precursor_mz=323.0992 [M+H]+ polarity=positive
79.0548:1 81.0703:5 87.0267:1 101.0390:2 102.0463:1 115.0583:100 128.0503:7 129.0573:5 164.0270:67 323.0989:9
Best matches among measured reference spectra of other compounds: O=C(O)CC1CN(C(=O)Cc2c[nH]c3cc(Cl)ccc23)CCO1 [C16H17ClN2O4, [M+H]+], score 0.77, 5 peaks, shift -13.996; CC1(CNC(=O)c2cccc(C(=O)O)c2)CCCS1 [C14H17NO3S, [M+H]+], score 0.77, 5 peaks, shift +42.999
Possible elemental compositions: C14H24ClO2PS (-1.2 ppm), C10H15FN4O7 (-1.7 ppm), C16H19ClN2OS (+3.9 ppm); 72 CHNOPSFCl formulas within 10 ppm
Composition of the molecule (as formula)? C16H19ClN2OS
What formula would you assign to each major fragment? 164.0270 C9H7ClN+, 129.0573 C9H7N+, 128.0503 C9H6N+, 115.0583 C6H11S+, 81.0703 C6H9+
What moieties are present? amide, thioether, benzene ring, indole, aryl chloride
Canonical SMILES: O=C(Cc1c[nH]c2ccc(Cl)cc12)NCC1CCSCC1
Which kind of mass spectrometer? Bruker timsTOF Pro 2
Which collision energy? stepped 20/40/60 eV
CCS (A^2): 177.2
